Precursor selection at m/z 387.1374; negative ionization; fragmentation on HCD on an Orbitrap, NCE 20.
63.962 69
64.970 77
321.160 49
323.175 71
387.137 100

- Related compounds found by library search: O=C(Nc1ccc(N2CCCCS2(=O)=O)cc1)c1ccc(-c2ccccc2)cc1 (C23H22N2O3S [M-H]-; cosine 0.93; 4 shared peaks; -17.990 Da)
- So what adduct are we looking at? [M-H]-
- So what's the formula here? C20H24N2O4S
- Canonical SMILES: COc1ccc(CCC(=O)Nc2ccc(N3CCCCS3(=O)=O)cc2)cc1
